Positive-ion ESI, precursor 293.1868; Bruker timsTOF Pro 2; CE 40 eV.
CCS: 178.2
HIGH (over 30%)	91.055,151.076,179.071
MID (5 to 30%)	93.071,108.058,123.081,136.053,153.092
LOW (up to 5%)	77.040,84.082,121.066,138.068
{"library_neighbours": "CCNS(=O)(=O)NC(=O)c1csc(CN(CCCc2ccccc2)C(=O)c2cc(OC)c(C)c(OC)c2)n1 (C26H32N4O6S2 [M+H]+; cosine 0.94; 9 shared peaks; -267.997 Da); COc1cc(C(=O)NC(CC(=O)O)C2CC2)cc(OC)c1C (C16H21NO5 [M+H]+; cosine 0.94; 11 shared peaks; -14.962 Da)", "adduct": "[M+H]+", "candidate_formulas": "C14H29O4P (-2.8 ppm), C16H24N2O3 (+2.8 ppm), C10H25N6O2P (+6.4 ppm); 14 CHNOPSFCl formulas within 10 ppm", "formula": "C16H24N2O3", "diagnostic_ions": "84.082 = tetrahydropyridinium (piperidine type), 77.040 = phenyl", "smiles": "COc1cc(C(=O)N(C)C2CCNCC2)cc(OC)c1C"}
